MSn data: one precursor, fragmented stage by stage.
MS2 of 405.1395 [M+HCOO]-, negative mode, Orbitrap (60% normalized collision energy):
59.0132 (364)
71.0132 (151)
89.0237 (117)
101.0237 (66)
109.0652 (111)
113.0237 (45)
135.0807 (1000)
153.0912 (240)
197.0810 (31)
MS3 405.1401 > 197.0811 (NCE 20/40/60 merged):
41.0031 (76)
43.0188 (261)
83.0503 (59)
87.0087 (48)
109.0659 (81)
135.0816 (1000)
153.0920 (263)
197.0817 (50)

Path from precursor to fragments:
C17H25O11- -(C7H12O7)-> C10H13O4-
1. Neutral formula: C16H24O9
2. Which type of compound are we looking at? Terpene glycosides
3. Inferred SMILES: C12C(C)CCC1C(C(=O)O)=COC2OC1OC(CO)C(O)C(O)C1O
4. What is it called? 8-Epideoxyloganic acid
5. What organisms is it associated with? Argylia radiata, Nepeta cataria, Pedicularis verticillata, among others
